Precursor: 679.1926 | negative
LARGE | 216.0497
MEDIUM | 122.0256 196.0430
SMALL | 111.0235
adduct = [2M-H]-
neutral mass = 340.1005
formula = C14H17FN4O3S
precursor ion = C28H33F2N8O6S2-
smiles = CC(C)NS(=O)(=O)c1ccc(F)c(C(=O)Nc2cnn(C)c2)c1
instrument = Bruker timsTOF Pro 2
collision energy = 60 eV
ccs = 244.9
